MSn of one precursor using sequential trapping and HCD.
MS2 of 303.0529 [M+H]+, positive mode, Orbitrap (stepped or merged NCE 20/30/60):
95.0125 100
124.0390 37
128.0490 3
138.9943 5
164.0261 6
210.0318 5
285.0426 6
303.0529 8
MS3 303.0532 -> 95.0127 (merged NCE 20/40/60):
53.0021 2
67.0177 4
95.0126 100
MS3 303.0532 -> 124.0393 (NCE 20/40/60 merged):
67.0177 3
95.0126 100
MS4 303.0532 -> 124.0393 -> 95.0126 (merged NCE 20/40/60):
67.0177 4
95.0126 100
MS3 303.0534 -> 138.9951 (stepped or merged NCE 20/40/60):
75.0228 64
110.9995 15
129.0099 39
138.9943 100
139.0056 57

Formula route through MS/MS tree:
C15H12ClN2O3+ -(C10H9ClN2O)-> C5H3O2+
C15H12ClN2O3+ -(C9H6ClNO)-> C6H6NO2+ -(CH3N)-> C5H3O2+
Question: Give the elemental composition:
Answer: C15H11ClN2O3
Question: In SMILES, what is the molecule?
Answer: O=C(NCc1cc(-c2ccc(Cl)cc2)on1)c1ccco1
